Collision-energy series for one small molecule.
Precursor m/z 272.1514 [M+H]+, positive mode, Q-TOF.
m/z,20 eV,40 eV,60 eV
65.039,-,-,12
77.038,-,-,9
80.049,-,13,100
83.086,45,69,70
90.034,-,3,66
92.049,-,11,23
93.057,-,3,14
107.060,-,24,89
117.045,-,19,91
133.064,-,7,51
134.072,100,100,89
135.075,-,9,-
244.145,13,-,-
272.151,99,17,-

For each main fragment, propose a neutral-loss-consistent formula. 93.057 C6H7N+, 92.049 C6H6N+, 90.034 C6H4N+, 83.086 C6H11+, 80.049 C5H6N+, 65.039 C5H5+. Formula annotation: C14H17N5O. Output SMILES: O=C(Nc1cccc(-n2cnnn2)c1)C1CCCCC1.
